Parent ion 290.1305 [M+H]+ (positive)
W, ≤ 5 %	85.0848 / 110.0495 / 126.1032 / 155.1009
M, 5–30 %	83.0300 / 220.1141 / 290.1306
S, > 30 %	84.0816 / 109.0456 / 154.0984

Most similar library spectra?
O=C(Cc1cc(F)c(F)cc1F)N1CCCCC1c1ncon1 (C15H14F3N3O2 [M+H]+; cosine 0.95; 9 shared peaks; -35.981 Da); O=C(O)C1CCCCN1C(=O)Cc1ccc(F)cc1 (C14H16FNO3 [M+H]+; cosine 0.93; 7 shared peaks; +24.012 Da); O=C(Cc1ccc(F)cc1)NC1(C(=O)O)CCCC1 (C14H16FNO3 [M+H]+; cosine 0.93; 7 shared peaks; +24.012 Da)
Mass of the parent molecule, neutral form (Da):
289.1227
Possible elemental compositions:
C8H16FN9S (-0.4 ppm), C15H16FN3O2 (+2.0 ppm), C13H21FNO3P (-3.8 ppm), C10H17ClFN7 (+4.9 ppm), C10H16F5N3O (+6.5 ppm); 25 CHNOPSFCl formulas within 10 ppm
Predicted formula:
C15H16FN3O2
Precursor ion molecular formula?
C15H17FN3O2+
Annotate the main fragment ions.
220.1141 C13H15FNO+, 109.0456 C7H6F+, 84.0816 C5H10N+
Lost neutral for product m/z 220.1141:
C2H2N2O
Identify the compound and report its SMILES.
O=C(Cc1cccc(F)c1)N1CCCCC1c1ncon1
Instrument:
Bruker timsTOF Pro 2
Which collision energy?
20/40/60 eV combined
CCS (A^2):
163.7
